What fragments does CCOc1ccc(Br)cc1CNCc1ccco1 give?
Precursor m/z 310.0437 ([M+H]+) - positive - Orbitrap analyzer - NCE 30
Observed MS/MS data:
212.9912 538
184.9963 57
184.9598 61
168.9650 35
134.0726 432
109.0648 27
106.0777 31
81.0334 999
53.0386 24
